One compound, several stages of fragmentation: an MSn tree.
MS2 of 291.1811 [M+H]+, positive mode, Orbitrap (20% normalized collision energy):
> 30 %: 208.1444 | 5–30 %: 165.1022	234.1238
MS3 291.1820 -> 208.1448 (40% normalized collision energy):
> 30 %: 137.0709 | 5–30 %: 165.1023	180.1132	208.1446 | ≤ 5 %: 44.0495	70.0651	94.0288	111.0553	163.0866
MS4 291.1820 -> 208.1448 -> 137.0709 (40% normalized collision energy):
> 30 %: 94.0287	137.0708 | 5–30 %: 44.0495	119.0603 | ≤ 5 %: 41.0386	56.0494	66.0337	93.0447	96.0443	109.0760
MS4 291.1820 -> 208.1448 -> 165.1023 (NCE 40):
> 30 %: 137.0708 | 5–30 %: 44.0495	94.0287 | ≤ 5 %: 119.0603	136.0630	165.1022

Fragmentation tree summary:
C15H23N4O2+ -(C4H5NO)-> C11H18N3O+ -(C4H9N)-> C7H9N2O+
C15H23N4O2+ -(C4H5NO)-> C11H18N3O+ -(C2H5N)-> C9H13N2O+
{"formula": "C15H22N4O2", "smiles": "CCOc1cccc(N2CCN(C(=O)NC3CC3)CC2)n1"}
